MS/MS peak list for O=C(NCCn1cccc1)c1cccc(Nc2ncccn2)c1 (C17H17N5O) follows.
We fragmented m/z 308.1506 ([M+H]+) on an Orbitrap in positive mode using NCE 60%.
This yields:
big peaks: 170.0712
mid-size peaks: 143.0602,198.0660
small peaks: 197.0821
